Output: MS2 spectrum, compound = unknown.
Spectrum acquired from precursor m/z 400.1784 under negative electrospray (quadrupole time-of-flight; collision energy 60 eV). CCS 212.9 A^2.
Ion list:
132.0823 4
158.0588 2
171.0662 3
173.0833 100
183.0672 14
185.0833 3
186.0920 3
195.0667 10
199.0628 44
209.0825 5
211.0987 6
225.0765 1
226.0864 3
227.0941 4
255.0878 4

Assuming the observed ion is [M-H]-, M is 400.1784 + 1.0073 = 401.1857 Da.
Accurate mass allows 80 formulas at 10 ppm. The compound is C23H23N5O2 (+1.2 ppm, 15 rings plus double bonds).
So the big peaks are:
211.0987 C12H11N4-, loss of C11H11NO2
209.0825 C12H9N4-, loss of C11H13NO2
199.0628 C10H7N4O-, loss of C13H15NO
195.0667 C11H7N4-, loss of C12H15NO2
183.0672 C10H7N4-, loss of C13H15NO2
173.0833 C9H9N4-, loss of C14H13NO2
132.0823 C9H10N-, loss of C14H12N4O2
Observed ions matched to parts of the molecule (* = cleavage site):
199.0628 *C(=O)Nc1[nH]nc(-c2ccncc2)c1C
173.0833 *Nc1[nH]nc(-c2ccncc2)c1C
132.0823 *N(*)c1ccc2c(c1)CCC2
Formula C23H23N5O2 - structure Cc1c(-c2ccncc2)n[nH]c1NC(=O)C1CC(=O)N(c2ccc3c(c2)CCC3)C1.
